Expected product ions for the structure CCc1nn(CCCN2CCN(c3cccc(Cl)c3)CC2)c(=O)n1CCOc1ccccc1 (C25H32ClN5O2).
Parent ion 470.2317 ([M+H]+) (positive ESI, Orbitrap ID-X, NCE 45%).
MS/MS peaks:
mid [5–30 %]: [56.0491 83.0599 140.0813 154.0969 180.1126 181.1205]
high [> 30 %]: [246.1229 274.1544]
